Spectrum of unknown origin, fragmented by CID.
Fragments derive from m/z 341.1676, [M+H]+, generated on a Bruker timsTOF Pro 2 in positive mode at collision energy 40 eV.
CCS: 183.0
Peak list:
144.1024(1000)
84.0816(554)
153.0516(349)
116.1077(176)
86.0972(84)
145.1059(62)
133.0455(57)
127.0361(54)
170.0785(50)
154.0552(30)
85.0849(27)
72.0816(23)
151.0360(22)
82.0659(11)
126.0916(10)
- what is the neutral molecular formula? C17H22F2N2O3
- Known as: (2S)-N-[2-(2,4-difluorophenyl)cyclopropyl]-2-(2-methoxyacetamido)-3-methylbutanamide
- Canonical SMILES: COCC(=O)NC(C(=O)NC1CC1c1ccc(F)cc1F)C(C)C
